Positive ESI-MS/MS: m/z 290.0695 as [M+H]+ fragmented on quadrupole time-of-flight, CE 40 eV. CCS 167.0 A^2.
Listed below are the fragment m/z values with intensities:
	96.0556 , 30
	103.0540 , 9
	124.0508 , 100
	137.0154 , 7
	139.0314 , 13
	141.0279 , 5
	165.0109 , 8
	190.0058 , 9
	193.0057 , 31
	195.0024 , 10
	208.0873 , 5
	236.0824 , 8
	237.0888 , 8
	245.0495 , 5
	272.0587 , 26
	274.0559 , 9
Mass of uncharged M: 289.0618. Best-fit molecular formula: C14H12ClN3O2. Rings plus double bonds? 10. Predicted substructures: amide; benzene ring; furan; pyrazole; aryl chloride. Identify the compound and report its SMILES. Cc1c(C(=O)Nc2ccn(C)n2)oc2ccc(Cl)cc12. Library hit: 5-chloro-3-methyl-N-(1-methyl-1H-pyrazol-3-yl)-1-benzofuran-2-carboxamide.
